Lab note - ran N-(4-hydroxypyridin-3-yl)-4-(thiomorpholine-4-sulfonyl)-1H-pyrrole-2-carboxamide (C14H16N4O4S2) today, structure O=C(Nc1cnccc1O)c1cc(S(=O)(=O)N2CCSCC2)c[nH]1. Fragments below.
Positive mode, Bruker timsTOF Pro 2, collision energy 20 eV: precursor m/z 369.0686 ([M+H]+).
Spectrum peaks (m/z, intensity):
Weak (0-5%): 267.0227
Medium (5-30%): 137.0355 [C6H5N2O2+] / 266.0236 [C10H8N3O4S+] / 369.0690 [C14H17N4O4S2+]
Strong (30-100%): 111.0562 [C5H7N2O+]
CCS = 196.0
